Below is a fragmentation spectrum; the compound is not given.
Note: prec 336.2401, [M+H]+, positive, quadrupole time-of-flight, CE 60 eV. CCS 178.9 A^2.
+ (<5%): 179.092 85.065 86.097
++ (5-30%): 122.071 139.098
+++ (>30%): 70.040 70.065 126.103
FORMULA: C17H29N5O2
SMILES: CCC(C)C(=O)NCC(=O)N1CCCC1c1nncn1CC(C)C
